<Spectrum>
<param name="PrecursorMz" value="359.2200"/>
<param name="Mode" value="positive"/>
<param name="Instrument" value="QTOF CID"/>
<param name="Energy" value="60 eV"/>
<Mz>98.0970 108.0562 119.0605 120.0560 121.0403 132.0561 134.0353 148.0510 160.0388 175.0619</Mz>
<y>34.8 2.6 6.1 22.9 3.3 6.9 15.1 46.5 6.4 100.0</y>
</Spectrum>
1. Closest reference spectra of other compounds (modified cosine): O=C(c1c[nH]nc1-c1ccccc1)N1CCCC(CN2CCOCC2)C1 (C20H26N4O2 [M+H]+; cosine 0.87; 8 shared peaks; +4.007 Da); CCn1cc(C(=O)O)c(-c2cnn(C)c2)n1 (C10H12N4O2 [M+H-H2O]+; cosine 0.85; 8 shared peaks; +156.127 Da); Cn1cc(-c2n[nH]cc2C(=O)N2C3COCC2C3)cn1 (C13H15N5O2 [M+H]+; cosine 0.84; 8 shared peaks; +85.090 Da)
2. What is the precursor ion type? [M+H]+
3. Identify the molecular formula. C18H26N6O2
4. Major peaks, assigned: 175.0619 C8H7N4O+, 148.0510 C7H6N3O+, 134.0353 C6H4N3O+, 120.0560 C6H6N3+, 98.0970 C6H12N+
5. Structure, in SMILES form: Cn1cc(-c2n[nH]cc2C(=O)N2CCCC(N3CCOCC3)CC2)cn1
6. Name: 1'-methyl-4-[4-(morpholin-4-yl)azepane-1-carbonyl]-1H,1'H-3,4'-bipyrazole
